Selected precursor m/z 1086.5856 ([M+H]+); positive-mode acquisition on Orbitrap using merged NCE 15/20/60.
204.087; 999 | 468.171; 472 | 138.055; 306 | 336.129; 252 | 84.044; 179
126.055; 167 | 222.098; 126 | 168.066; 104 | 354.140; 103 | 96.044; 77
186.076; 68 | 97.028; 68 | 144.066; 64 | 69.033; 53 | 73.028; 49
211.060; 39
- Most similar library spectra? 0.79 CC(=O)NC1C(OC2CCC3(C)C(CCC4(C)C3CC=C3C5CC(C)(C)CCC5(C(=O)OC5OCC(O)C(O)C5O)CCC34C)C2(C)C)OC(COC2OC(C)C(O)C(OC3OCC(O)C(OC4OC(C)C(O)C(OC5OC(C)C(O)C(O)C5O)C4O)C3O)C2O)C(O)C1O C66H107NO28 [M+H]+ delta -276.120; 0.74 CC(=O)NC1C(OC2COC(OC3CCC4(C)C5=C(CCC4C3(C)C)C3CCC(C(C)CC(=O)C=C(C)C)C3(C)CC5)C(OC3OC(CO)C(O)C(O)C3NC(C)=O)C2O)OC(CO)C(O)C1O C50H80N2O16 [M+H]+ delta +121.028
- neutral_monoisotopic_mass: 1085.5771
- Which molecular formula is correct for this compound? C54H87NO21
- What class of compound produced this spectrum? Terpene glycosides
- Give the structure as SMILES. CC(=O)NC1C(OC2CCC3(C)C(CCC4(C)C3CC=C3C5CC(C)(C)CCC5(C(=O)OC5OC(CO)C(O)C(O)C5O)CCC34C)C2(C)C)OC(COC2OCC(O)C(O)C2OC2OCC(O)C(O)C2O)C(O)C1O
